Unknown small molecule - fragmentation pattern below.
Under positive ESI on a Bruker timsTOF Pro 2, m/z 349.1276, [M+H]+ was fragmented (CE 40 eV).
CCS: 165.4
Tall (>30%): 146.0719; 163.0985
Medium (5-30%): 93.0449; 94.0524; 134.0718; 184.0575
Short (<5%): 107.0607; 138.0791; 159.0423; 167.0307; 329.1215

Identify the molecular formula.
C17H15F3N4O
Which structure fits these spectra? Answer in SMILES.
O=C(Cc1cccc(C(F)(F)F)c1)NCCc1nnc2ccccn12
